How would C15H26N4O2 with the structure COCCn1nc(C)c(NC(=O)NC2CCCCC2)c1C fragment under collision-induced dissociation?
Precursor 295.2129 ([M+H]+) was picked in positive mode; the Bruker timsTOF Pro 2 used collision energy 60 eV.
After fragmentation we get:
strong (>30%): 80.0508 95.0614 121.0405 122.0480 123.0559 138.0667 164.0827
medium (5-30%): 78.0349 92.0502 93.0454 94.0658 107.0613 108.0327 109.0767 110.0717 119.0613 121.0768 137.0718 147.0555 149.0590
